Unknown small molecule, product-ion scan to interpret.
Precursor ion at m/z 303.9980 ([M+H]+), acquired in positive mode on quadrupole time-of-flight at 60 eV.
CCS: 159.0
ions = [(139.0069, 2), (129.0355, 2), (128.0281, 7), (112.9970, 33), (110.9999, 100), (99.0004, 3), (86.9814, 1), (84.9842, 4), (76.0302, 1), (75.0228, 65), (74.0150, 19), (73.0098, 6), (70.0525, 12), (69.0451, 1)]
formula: C10H10ClN3O2S2
smiles: c1ccc(S(=O)(=O)Nc2nnc(CC)s2)c(Cl)c1
